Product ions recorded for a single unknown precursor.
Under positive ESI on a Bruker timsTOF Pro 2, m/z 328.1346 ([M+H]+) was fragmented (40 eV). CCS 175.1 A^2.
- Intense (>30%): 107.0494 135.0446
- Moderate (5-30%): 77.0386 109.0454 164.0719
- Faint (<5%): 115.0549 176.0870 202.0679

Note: [M+H]+ assumed; M = 328.1346 - 1.0073 = 327.1273 Da.
There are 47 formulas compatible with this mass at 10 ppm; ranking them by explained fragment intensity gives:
C19H18FNO3 +0.8 ppm, 100%
C12H18FN7OS -1.3 ppm, 100%
C16H19F2NO4 -2.7 ppm, 100%
C13H19FN5O2P +3.9 ppm, 100%
C12H15F2N7O2 +5.5 ppm, 100%
Both C19H18FNO3 and C16H19F2NO4 annotate the same product ions, yet the formula is C19H18FNO3 (+0.8 ppm, RDBE 11).
Peak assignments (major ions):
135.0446 C8H7O2+, loss of C11H12FNO
109.0454 C7H6F+, loss of C12H13NO3; fluorobenzyl
107.0494 C7H7O+, loss of C12H12FNO2
77.0386 C6H5+, loss of C13H14FNO3; phenyl
Rough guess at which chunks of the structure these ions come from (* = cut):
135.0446 *Cc1ccc(C(=O)O)cc1
107.0494 *C(=O)c1ccc(*)cc1
The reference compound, CN(Cc1ccc(C(=O)O)cc1)C(=O)C1(c2ccccc2F)CC1, has the formula C19H18FNO3.
